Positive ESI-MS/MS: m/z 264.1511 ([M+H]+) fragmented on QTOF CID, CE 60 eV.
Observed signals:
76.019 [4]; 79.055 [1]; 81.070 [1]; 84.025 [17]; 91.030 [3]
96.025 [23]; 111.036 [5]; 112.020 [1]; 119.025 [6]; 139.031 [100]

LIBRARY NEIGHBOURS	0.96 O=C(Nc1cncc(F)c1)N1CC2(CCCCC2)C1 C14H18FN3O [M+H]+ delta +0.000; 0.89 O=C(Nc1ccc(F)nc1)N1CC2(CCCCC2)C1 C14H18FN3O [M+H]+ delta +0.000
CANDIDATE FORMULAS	C16H22ClN (-1.0 ppm), C14H18FN3O (+1.6 ppm), C9H18F5N3 (+6.6 ppm), C14H21N3S (-6.8 ppm), C7H15F2N9 (+7.5 ppm); 10 CHNOPSFCl formulas within 10 ppm
FORMULA	C14H18FN3O
SMILES	O=C(Nc1cncc(F)c1)N1CC2CCCCC2C1
NAME	(3aR,7aS)-N-(5-fluoropyridin-3-yl)-octahydro-1H-isoindole-2-carboxamide
